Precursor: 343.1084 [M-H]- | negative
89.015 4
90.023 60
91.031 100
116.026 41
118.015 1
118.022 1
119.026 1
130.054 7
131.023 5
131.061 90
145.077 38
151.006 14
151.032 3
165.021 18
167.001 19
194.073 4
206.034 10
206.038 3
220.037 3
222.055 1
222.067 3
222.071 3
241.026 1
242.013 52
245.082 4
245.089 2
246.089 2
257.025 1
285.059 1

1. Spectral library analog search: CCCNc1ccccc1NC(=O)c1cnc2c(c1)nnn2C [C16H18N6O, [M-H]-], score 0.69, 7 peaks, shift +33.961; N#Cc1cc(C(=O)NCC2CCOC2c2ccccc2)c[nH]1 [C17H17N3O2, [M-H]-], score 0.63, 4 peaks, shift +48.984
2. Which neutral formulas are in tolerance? C16H17ClN6O (+1.3 ppm), C16H25ClN2S2 (+2.6 ppm), C21H19ClF2 (+3.9 ppm), C9H22ClN6O4P (+8.2 ppm), C10H24N4O5S2 (-9.1 ppm); 81 CHNOPSFCl formulas within 10 ppm
3. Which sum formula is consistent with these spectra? C16H17ClN6O
4. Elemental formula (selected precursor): C16H16ClN6O-
5. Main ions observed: 145.077 C9H9N2-, 131.061 C8H7N2-, 116.026 C6H2N3-
6. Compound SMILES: CC(C)Nc1c(Cl)cccc1NC(=O)c1cnc2c(c1)nnn2C
7. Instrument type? Bruker timsTOF Pro 2
8. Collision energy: 60 eV
9. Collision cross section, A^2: 181.8
